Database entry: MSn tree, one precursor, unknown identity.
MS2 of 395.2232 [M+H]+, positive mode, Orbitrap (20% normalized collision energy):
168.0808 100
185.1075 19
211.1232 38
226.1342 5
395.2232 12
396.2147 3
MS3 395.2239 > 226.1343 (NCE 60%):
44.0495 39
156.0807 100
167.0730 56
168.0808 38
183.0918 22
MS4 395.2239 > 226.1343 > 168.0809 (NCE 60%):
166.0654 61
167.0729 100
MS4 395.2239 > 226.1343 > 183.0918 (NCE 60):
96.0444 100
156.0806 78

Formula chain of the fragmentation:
C26H27N4+ -(C12H11N)-> C14H16N3+ -(C2H6N2)-> C12H10N+
C26H27N4+ -(C12H11N)-> C14H16N3+ -(C2H5N)-> C12H11N2+
Formula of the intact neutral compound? C26H26N4. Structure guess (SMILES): c1ccc(-c2ccc(CNCCNCc3ccc(-c4ccccn4)cc3)cc2)nc1.
